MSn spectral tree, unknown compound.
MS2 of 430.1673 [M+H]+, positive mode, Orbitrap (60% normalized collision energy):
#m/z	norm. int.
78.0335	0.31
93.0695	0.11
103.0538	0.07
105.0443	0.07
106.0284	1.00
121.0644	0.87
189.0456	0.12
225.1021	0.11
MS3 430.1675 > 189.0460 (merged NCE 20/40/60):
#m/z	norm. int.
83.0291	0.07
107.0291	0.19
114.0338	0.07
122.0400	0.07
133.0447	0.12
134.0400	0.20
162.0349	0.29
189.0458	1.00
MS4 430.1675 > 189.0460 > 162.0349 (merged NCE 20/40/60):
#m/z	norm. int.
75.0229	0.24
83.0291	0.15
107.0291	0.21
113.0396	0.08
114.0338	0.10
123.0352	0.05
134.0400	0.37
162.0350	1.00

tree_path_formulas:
C24H21FN5O2+ -(C14H15N3O)-> C10H6FN2O+ -(CHN)-> C9H5FNO+
- Chemical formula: C24H20FN5O2
- What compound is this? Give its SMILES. CC(NC(=O)c1cn[nH]c1-c1ccccc1F)c1ccc(NC(=O)c2ccncc2)cc1
